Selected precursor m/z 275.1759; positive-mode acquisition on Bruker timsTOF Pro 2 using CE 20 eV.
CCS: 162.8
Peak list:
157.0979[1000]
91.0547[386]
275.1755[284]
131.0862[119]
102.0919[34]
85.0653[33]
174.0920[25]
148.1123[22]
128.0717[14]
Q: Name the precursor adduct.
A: [M+H]+
Q: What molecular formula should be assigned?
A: C16H22N2O2
Q: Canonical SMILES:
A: CC1CN(C(=O)NC2CCCOC2)C1c1ccccc1
